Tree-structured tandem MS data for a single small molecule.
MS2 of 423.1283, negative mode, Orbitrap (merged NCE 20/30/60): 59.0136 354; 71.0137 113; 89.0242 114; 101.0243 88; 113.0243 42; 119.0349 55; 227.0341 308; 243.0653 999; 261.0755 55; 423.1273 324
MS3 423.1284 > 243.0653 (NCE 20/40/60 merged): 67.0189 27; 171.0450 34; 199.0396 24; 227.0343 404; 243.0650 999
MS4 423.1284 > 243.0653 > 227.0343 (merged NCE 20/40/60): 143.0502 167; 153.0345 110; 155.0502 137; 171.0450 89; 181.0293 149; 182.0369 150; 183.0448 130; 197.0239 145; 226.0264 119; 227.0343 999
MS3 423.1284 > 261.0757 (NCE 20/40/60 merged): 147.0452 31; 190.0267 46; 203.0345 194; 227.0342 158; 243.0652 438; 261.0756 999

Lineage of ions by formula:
C20H23O10- -(C6H12O6)-> C14H11O4- -(CH4)-> C13H7O4-
C20H23O10- -(C6H10O5)-> C14H13O5-
- Adduct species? [M-H]-
- Molecular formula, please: C20H24O10
- Predicted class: Phenylpropanoids and polyketides > Coumarins and derivatives > Furanocoumarins
- Chemical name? Isorutarin
- SMILES: CC(C)(OC1OC(CO)C(O)C(O)C1O)C1Cc2cc3ccc(=O)oc3c(O)c2O1
- Give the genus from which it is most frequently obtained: Ruta
